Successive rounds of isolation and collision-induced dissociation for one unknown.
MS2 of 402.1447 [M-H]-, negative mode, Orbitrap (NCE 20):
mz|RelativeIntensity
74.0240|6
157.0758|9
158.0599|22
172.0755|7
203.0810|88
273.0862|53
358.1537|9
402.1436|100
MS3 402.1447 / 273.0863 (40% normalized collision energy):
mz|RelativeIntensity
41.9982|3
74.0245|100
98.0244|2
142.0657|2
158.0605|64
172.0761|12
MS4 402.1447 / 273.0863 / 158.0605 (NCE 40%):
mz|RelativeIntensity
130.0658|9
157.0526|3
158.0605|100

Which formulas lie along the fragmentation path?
C23H20N3O4-, minus C9H7N gives C14H13N2O4-, minus C4H5NO3 gives C10H8NO-
- Chemical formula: C23H21N3O4
- Any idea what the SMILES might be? Cc1cc(=O)n(CC(=O)NC(Cc2c[nH]c3ccccc23)C(=O)O)c2ccccc12
